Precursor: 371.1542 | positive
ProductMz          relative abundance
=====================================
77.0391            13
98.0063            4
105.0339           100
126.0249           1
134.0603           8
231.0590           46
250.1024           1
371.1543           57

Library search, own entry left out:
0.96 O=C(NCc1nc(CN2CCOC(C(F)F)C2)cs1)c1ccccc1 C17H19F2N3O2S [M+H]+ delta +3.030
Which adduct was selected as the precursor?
[M+H]+
Which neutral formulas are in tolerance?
C19H22N4O2S (+1.6 ppm), C14H25F6O2P (-7.3 ppm), C18H27Cl2F3 (+7.4 ppm); 91 CHNOPSFCl formulas within 10 ppm
Determine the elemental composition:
C19H22N4O2S
Peak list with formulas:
231.0590 C12H11N2OS+, 134.0603 C8H8NO+, 105.0339 C7H5O+, 98.0063 C4H4NS+, 77.0391 C6H5+
Informative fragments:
105.0339 = benzoyl; 77.0391 = phenyl
SMILES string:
O=C(NCc1nc(CN2CCN3C(=O)CCC3C2)cs1)c1ccccc1
Substance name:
N-{[4-({6-oxo-octahydropyrrolo[1,2-a]pyrazin-2-yl}methyl)-1,3-thiazol-2-yl]methyl}benzamide
Which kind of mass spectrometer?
Bruker timsTOF Pro 2
Energy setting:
stepped 20/40/60 eV
CCS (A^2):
185.1
